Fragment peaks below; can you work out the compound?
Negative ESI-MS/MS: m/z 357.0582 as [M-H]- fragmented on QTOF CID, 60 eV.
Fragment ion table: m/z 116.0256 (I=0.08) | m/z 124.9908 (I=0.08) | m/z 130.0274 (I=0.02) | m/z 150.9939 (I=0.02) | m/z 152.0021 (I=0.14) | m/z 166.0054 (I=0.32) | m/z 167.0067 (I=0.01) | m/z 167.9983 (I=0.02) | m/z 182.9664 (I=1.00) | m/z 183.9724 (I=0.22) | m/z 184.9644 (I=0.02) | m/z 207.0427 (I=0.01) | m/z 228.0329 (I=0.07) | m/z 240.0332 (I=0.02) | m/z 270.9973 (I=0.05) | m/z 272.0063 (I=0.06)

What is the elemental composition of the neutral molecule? C17H15ClN4OS. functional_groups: amide; thioether; benzene ring; pyridine; imidazole; aryl chloride. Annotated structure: O=C(NC1CC1)C(Sc1nc2ncc(Cl)cc2[nH]1)c1ccccc1.
